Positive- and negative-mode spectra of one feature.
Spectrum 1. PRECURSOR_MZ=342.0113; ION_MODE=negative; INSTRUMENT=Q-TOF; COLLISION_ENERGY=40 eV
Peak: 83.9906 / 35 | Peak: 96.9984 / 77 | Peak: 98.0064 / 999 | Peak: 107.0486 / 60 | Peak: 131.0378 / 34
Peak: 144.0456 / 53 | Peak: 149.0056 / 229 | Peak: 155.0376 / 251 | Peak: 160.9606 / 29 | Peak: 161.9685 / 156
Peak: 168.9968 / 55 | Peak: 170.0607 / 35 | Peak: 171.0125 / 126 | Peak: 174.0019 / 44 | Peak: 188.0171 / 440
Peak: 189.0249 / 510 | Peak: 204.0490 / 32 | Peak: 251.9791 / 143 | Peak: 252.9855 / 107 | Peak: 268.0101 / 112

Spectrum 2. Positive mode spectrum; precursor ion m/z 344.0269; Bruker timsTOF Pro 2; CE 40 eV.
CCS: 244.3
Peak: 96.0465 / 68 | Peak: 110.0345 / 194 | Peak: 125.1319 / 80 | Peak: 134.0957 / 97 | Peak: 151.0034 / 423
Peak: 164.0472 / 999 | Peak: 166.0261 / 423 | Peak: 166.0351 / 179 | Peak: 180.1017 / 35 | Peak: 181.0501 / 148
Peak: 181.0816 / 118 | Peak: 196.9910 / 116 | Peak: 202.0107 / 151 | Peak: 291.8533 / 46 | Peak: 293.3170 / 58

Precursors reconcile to 343.0186 from 342.0113 as [M-H]-, 343.0196 from 344.0269 as [M+H]+.
FORMULA: C13H13NO6S2
FRAGMENTS: from the [M-H]- precursor, 268.0101 C11H10NO3S2-; 251.9791 C10H6NO3S2-; 171.0125 C7H7O3S-; 161.9685 C4H4NO2S2-; 98.0064 C4H4NS-
NAME: 2,3-dimethoxy-5-[(thiophen-3-yl)sulfamoyl]benzoic acid
SMILES: COc1cc(S(=O)(=O)Nc2ccsc2)cc(C(=O)O)c1OC
